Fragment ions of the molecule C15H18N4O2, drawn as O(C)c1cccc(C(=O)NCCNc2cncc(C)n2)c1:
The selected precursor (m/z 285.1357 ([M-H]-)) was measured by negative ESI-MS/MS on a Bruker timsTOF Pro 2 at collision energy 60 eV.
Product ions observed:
81.046 136
92.029 50
108.058 999
148.041 87
